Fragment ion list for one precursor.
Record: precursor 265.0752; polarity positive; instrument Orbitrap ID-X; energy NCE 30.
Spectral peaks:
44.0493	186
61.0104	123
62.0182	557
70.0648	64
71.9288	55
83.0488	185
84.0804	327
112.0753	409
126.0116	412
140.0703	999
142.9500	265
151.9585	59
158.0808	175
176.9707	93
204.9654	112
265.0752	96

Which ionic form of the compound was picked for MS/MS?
[M+H]+
Formula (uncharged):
C11H12N4O2S
Structure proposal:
CN1CCCC(c2nc(-c3ccsn3)no2)C1=O
